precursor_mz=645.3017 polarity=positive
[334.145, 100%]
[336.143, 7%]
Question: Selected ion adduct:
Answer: [2M+Na]+
Question: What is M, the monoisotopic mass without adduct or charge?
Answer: 311.1555
Question: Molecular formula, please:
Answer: C16H25NO3S
Question: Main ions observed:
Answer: 334.145 C16H25NNaO3S+
Question: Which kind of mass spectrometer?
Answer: Bruker timsTOF Pro 2
Question: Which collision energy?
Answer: 20 eV
Question: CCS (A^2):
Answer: 257.9
